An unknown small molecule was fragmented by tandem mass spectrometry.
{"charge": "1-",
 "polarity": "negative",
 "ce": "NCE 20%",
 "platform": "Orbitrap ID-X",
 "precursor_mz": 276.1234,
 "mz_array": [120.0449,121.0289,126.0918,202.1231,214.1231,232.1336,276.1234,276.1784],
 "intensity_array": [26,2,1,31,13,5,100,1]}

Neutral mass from [M-H]-: 276.1234 + 1.0073 = 277.1307 Da.
How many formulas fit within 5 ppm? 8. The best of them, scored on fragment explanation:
C9H20N5O3P +1.1 ppm, 100%
C15H19NO4 -2.6 ppm, 100%
C8H16FN7O3 +2.9 ppm, 77%
Candidate C15H19NO4 preferred (-2.6 ppm, RDBE 7); candidates such as C9H20N5O3P achieve the same coverage only with more heteroatom kinds.
Peak-by-peak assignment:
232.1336 C14H18NO2-, loss of carbon dioxide (CO2)
214.1231 C14H16NO-, loss of CH2O3
202.1231 C13H16NO-, loss of C2H2O3
120.0449 C7H6NO-, loss of C8H12O3
Output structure O=C(O)c1ccc(C(=O)N2CCCC2CCCO)cc1, formula C15H19NO4.
